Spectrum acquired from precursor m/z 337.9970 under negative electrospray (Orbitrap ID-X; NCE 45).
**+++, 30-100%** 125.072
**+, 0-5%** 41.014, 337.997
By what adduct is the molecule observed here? [M-H]-. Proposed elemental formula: C13H14BrN3OS. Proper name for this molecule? N-[3-(4-bromophenyl)-1,2,4-thiadiazol-5-yl]-3-methylbutanamide. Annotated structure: CC(C)CC(=O)Nc1nc(-c2ccc(Br)cc2)ns1.
